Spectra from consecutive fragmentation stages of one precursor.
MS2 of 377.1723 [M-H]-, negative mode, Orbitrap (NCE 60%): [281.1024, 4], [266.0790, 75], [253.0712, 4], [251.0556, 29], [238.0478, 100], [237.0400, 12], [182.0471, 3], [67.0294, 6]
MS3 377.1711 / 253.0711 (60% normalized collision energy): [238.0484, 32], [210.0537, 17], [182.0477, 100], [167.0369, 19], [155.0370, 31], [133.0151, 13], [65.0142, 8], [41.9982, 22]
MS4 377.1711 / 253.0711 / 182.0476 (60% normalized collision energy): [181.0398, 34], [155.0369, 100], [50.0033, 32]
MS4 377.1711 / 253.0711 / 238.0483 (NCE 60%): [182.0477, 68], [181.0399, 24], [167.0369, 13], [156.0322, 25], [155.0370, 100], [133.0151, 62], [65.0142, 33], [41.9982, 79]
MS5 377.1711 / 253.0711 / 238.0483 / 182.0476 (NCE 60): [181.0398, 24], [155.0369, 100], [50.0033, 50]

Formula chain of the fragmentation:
C20H21N6O2-, minus C7H12N2 gives C13H9N4O2-, minus CH3 gives C12H6N4O2-, minus CN2O gives C11H6N2O-
FORMULA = C20H22N6O2
SMILES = CCn1nccc1C(=O)Nc1cc(-c2cc3c(OC)cccc3n2CC)[nH]n1
